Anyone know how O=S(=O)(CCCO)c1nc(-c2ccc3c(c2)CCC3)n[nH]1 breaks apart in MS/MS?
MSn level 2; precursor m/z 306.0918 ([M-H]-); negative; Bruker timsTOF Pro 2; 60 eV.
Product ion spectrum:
<peak_mz>66.010 184.089 63.964 153.058</peak_mz>
<h>100 35 26 15</h>
Collision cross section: 176.2
